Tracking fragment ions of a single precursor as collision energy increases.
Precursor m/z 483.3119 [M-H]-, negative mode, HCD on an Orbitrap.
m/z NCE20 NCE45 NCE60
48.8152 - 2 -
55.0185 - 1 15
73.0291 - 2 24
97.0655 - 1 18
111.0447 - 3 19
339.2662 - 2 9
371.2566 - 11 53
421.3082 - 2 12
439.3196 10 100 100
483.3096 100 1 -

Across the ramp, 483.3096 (C30H43O5-) is the base peak at the low end and 439.3196 (C29H43O3-) at the high end.
{"fragments": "439.3196 C29H43O3-, 421.3082 C29H41O2-, 371.2566 C24H35O3-, 111.0447 C6H7O2-, 97.0655 C6H9O-, 73.0291 C3H5O2-, 55.0185 C3H3O-", "formula": "C30H44O5", "smiles": "CC(=CCCC(C(=O)O)C1CCC2(C)C3=C(CCC12C)C1(C)CCC(=O)C(C)(C)C1CC3)C(=O)O", "name": "(24E)-3-Oxolanosta-8,24-diene-21,26-dioic acid"}
